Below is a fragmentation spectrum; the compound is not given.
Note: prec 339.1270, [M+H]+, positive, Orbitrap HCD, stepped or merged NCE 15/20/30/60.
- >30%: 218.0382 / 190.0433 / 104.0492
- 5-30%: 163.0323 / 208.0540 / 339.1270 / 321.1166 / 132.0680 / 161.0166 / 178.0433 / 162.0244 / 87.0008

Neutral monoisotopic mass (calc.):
338.1201
Identify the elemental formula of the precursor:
C18H19N4OS+
Major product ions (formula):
321.1166 C18H17N4S+, 218.0382 C10H8N3OS+, 190.0433 C9H8N3S+, 161.0166 C8H5N2S+, 104.0492 C7H6N+
Which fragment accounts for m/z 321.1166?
C18H17N4S+
Mass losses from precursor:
H2O (water) to 321.1166
Predicted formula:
C18H18N4OS
Total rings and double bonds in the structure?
12
Functional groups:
amide; thioether; benzene ring
Proposed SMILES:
Cc1ccc(NC(=O)CSc2ncn(-c3ccccc3)n2)c(C)c1
Compound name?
N-(2,4-dimethylphenyl)-2-[(1-phenyl-1H-1,2,4-triazol-3-yl)sulfanyl]acetamide
